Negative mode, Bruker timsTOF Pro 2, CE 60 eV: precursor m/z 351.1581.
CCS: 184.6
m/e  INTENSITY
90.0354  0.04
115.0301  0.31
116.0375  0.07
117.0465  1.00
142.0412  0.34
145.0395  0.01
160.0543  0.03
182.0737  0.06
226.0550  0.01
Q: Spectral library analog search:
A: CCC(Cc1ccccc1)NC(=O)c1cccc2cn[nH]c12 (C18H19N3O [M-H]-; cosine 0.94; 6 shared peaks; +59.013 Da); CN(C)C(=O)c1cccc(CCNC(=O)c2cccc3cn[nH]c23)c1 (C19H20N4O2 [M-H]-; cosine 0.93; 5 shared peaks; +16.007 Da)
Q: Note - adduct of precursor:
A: [M-H]-
Q: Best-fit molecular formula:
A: C18H20N6O2
Q: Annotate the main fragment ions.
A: 182.0737 C11H8N3-, 142.0412 C8H4N3-, 117.0465 C7H5N2-, 116.0375 C7H4N2-, 115.0301 C7H3N2-
Q: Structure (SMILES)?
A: CN1C(=O)CCC(NC(=O)c2cccc3cn[nH]c23)C1c1nccn1C
Q: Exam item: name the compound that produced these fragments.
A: N-[(2R,3R)-1-methyl-2-(1-methyl-1H-imidazol-2-yl)-6-oxopiperidin-3-yl]-1H-indazole-7-carboxamide
